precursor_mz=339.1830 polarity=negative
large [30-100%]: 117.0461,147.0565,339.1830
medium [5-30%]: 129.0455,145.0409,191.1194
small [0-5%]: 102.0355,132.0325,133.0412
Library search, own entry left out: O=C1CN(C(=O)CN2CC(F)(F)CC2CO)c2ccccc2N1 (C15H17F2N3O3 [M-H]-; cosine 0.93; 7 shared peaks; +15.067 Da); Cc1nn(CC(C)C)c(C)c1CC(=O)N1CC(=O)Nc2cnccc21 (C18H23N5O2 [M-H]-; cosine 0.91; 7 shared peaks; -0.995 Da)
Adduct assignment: [M-H]-
If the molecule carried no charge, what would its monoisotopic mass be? 340.1899
Possible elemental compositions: C16H33FO2S2 (-1.0 ppm), C19H24N4O2 (+1.0 ppm), C9H22F2N10O2 (+2.2 ppm); 38 CHNOPSFCl formulas within 10 ppm
Q: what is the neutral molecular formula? C19H24N4O2
Notes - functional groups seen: amide; lactam; benzene ring; pyrazole
Q: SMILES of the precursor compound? Cc1nn(CC(C)C)c(C)c1CC(=O)N1CC(=O)Nc2ccccc21
MS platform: Bruker timsTOF Pro 2
Energy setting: stepped 20/40/60 eV
CCS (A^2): 178.4
